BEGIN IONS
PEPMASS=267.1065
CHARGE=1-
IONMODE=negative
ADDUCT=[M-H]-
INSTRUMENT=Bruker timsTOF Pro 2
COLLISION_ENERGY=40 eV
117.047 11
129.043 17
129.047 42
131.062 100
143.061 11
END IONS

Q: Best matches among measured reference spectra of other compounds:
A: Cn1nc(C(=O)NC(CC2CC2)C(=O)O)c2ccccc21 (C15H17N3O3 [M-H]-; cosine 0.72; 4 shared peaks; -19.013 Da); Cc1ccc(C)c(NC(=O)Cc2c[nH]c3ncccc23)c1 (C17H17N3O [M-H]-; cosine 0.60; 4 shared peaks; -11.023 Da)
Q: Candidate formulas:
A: C12H14F2N4O (+0.8 ppm), C7H20N6OS2 (-0.8 ppm), C9H21ClN4OS (+4.9 ppm), C8H21N4O2PS (+5.6 ppm); 17 CHNOPSFCl formulas within 10 ppm
Q: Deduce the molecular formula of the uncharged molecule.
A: C12H14F2N4O
Q: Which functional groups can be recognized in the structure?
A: amide, primary amine, pyridine
Q: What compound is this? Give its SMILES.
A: NCC(F)(F)CNC(=O)Cc1c[nH]c2ncccc12
